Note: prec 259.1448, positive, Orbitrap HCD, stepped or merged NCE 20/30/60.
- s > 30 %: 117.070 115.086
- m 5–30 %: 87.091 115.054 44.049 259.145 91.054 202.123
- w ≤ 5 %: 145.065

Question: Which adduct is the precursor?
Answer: [M+H]+
Question: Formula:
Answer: C15H18N2O2
Question: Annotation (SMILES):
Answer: O=C1CN(C(=O)C2Cc3ccccc3C2)CCCN1
